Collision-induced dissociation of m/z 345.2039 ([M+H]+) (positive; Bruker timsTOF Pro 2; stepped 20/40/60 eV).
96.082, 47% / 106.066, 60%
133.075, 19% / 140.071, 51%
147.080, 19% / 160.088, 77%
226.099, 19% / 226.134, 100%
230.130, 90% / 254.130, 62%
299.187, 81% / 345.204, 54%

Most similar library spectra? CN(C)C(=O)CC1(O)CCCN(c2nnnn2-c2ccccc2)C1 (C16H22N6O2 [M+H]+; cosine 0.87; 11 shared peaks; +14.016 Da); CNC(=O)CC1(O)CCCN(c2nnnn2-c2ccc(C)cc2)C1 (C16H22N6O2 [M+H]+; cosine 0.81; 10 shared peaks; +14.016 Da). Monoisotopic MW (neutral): 344.1961. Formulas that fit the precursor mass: C17H24N6O2 (+1.6 ppm), C11H26F2N6O4 (-5.0 ppm), C11H29ClN6O4 (+8.0 ppm); 38 CHNOPSFCl formulas within 10 ppm. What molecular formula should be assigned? C17H24N6O2. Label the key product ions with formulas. 140.071 C7H10NO2+; 106.066 C7H8N+; 96.082 C6H10N+. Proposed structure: Cc1ccc(-n2nnnc2N2CCCC(O)(CC(=O)N(C)C)C2)cc1.
